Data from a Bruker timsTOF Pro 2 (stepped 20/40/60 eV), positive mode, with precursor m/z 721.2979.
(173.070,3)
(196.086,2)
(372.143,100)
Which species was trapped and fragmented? [2M+Na]+
Anyone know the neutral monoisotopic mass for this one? 349.1539
So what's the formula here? C19H19N5O2
Molecular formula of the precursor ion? C38H38N10NaO4+
MS2 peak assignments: 372.143 C19H19N5NaO2+
Proposed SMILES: n1(-c2ccccc2)cc(C)c(NC(=O)Nc2ccc(NC(C)=O)cc2)n1
